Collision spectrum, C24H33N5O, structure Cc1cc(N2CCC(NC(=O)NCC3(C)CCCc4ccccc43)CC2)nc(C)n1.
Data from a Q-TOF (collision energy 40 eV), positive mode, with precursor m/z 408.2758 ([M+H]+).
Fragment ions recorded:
117.070 5
136.087 14
159.117 3
190.134 23
205.145 3
207.161 10
233.140 100
408.276 10
